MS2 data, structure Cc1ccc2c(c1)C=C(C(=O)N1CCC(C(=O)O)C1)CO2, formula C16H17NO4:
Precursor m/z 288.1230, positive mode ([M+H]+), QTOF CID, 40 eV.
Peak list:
91.055; 0.030 = C7H7+
115.055; 0.122 = C9H7+
117.070; 0.098 = C9H9+
127.055; 0.086 = C10H7+
128.063; 0.253 = C10H8+
129.071; 0.397 = C10H9+
145.066; 1.000 = C10H9O+
173.060; 0.708 = C11H9O2+
Ion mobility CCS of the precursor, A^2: 168.6
